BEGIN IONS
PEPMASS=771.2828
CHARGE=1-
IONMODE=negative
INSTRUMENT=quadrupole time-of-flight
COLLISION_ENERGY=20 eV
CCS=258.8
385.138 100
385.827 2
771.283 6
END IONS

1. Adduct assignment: [2M-H]-
2. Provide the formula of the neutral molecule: C18H21F3N2O4
